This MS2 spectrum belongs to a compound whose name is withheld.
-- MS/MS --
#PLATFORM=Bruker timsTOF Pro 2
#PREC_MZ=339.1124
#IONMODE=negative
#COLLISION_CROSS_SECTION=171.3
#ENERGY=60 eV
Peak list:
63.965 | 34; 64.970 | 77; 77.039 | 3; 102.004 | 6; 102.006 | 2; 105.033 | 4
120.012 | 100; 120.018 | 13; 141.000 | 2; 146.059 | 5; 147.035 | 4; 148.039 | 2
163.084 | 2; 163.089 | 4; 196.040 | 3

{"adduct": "[M-H]-", "neutral_mass": "340.1205", "precursor_ion": "C14H19N4O4S-", "fragments": "120.012 C3H6NO2S-; 102.004 C3H4NOS-; 64.970 HO2S-", "formula": "C14H20N4O4S", "rdbe": "7", "groups": "amide, sulfonamide, urea, benzene ring", "smiles": "C=CCNS(=O)(=O)c1cccc(C(=O)NCCNC(=O)NC)c1"}
